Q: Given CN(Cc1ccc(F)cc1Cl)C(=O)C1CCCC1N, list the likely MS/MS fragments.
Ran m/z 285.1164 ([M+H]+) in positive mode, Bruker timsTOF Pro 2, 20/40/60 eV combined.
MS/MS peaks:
143.0062 100 C7H5ClF+
174.0484 60 C8H10ClFN+
285.1167 26 C14H19ClFN2O+
112.0759 22 C6H10NO+
84.0809 10 C5H10N+
67.0544 7 C5H7+
107.0294 6 C7H4F+
268.0899 6 C14H16ClFNO+
69.0700 5 C5H9+
108.0367 4 C7H5F+
95.0491 3 C6H7O+
96.0554 2 C6H8O+
94.0654 2 C6H8N+
104.0497 2 C7H6N+
